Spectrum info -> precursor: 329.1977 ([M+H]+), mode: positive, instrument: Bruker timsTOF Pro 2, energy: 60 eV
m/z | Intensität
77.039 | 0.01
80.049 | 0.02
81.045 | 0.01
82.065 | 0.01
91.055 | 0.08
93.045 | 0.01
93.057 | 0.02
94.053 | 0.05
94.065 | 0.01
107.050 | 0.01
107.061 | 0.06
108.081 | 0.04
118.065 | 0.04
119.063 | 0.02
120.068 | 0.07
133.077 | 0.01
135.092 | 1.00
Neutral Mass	328.1899
Precursor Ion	C18H25N4O2+
Fragments	135.092 C8H11N2+, 120.068 C7H8N2+, 118.065 C8H8N+, 108.081 C7H10N+, 107.061 C6H7N2+, 94.053 C5H6N2+, 91.055 C7H7+
Diagnostic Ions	91.055 = benzyl/tropylium
Formula	C18H24N4O2
Rdbe	9
Groups	urea; benzene ring; imidazole
Smiles	CCOc1ccccc1CNC(=O)NCc1cn2c(n1)CCCC2
